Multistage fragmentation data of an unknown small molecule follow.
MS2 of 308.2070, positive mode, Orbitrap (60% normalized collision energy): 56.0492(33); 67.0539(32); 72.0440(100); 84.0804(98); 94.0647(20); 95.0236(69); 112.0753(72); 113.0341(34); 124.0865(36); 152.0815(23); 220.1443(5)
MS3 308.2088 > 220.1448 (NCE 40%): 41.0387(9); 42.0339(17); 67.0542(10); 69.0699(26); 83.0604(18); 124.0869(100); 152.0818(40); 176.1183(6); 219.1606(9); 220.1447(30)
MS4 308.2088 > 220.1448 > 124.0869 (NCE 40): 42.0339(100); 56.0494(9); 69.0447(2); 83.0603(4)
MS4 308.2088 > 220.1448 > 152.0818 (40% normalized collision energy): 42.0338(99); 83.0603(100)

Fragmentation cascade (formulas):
C15H26N5O2+ -(C3H8N2O)-> C12H18N3O+ -(C6H8O)-> C6H10N3+
C15H26N5O2+ -(C3H8N2O)-> C12H18N3O+ -(C5H8)-> C7H10N3O+
So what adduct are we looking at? [M+H]+. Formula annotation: C15H25N5O2. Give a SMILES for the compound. CCc1nn(C)cc1NC(=O)C1CCN(C(=O)N(C)C)CC1.
